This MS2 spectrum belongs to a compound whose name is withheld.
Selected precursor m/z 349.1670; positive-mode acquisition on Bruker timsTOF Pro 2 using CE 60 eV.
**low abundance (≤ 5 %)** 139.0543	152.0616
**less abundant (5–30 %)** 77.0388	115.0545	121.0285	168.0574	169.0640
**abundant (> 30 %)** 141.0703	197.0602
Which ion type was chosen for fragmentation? [M+H]+. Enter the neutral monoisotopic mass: 348.1586. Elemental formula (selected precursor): C20H21N4O2+. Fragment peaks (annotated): 197.0602 C13H9O2+; 169.0640 C12H9O+; 141.0703 C11H9+; 121.0285 C7H5O2+; 77.0388 C6H5+. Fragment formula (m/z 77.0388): C6H5+. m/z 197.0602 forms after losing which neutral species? C7H12N4. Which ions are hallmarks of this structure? 77.0388 = phenyl. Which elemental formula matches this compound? C20H20N4O2. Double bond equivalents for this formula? 13. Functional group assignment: amide, benzene ring. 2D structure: CCc1nnc2n1CCN(C(=O)c1ccccc1Oc1ccccc1)C2.
